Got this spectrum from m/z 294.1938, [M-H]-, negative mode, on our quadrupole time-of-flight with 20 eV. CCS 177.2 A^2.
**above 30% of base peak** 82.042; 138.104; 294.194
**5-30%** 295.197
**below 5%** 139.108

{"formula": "C14H25N5O2", "fragments": "138.104 C7H12N3-; 82.042 C3H4N3-", "smiles": "C1(CNC(=O)Nc2ccnn2C(C)(C)C)CNCCCO1"}
